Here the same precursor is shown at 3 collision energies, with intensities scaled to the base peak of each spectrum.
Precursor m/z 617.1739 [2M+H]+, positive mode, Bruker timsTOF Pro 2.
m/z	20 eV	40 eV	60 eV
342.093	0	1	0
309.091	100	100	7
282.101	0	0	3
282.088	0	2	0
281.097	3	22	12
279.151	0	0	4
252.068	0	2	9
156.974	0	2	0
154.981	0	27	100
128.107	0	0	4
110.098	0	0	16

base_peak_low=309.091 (C14H17N2O4S+); base_peak_high=154.981 (C6H3O3S+)
Q: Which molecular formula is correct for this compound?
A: C14H16N2O4S
Q: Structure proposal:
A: O=C1CN(C(=O)c2ccc(C(=O)O)s2)C2CCCCC2N1
Q: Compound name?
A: 5-(3-oxo-decahydroquinoxaline-1-carbonyl)thiophene-2-carboxylic acid
